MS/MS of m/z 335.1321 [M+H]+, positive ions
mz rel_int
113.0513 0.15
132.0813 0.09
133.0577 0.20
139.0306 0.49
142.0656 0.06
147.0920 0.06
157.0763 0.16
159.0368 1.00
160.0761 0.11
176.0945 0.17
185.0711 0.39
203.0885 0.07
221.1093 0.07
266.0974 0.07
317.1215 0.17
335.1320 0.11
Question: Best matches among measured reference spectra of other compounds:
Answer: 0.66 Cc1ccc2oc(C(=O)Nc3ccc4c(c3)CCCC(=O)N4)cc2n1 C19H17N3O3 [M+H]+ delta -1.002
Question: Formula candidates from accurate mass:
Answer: C13H25F3O2S2 (+0.1 ppm), C16H16F2N4O2 (+2.1 ppm), C19H15FN4O (+5.5 ppm), C8H24Cl2N8S (+7.9 ppm); 67 CHNOPSFCl formulas within 10 ppm
Question: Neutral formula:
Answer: C16H16F2N4O2
Question: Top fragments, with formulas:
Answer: 317.1215 C16H15F2N4O+; 185.0711 C11H9N2O+; 176.0945 C10H12N2O+; 159.0368 C6H5F2N2O+; 157.0763 C10H9N2+; 139.0306 C6H4FN2O+; 133.0577 C5H7F2N2+; 113.0513 C5H6FN2+
Question: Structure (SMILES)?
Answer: O=C1CCCc2cc(NC(=O)c3ccnn3CC(F)F)ccc2N1
Question: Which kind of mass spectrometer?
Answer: Bruker timsTOF Pro 2
Question: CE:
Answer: 40 eV
Question: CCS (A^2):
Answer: 188.0
